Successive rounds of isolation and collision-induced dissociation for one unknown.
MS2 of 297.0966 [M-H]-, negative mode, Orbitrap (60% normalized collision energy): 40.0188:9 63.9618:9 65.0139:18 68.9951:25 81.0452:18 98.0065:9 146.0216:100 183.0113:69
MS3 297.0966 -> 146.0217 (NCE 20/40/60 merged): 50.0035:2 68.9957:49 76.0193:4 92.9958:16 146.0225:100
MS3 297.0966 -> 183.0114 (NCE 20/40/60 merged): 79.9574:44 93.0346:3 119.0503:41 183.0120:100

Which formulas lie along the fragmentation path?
C13H12F3N4O- -(C7H9N3O)-> C6H3F3N-
Formula: C13H13F3N4O
Smiles: Cc1cc(C(=O)NC(C)c2ccc(C(F)(F)F)nc2)n[nH]1
